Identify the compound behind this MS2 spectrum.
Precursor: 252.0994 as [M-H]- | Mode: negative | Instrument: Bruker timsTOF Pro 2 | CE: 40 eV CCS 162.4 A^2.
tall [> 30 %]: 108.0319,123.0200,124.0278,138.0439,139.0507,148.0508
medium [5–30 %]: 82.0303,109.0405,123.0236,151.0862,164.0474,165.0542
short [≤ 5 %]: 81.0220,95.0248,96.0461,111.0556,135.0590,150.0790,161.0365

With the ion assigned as [M-H]-, the free molecule has mass 252.0994 + 1.0073 = 253.1067.
Candidates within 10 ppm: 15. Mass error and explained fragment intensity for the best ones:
C11H15N3O4 +1.7 ppm, 98%
C9H20NO5P -4.9 ppm, 30%
C6H16ClN7O2 +5.0 ppm, 67%
C9H12FN7O -8.1 ppm, 78%
C10H18F2NO2P +9.3 ppm, 31%
Result: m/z 164.0474 explained (C7H6N3O2-, C11H15N3O4); not explained (C9H12FN7O).
With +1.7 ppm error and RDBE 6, C11H15N3O4 fits the fragments better than the alternatives.
What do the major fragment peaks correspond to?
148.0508 C7H6N3O-, loss of C4H8O3
139.0507 C6H7N2O2-, loss of C5H7NO2
138.0439 C6H6N2O2-, loss of C5H8NO2
124.0278 C5H4N2O2-, loss of C6H10NO2
123.0200 C5H3N2O2-, loss of C6H11NO2
Cleaved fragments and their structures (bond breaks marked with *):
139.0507 *C(=O)c1ccc(=O)n(C)n1
138.0439 *C(=O)c1ccc(=O)n(C)n1
124.0278 *C(=O)c1ccc(=O)n(*)n1
123.0200 *C(=O)c1ccc(=O)n(*)n1
The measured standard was (2R)-3-methyl-2-[(1-methyl-6-oxo-1,6-dihydropyridazin-3-yl)formamido]butanoic acid (C11H15N3O4), SMILES CC(C)C(NC(=O)c1ccc(=O)n(C)n1)C(=O)O.
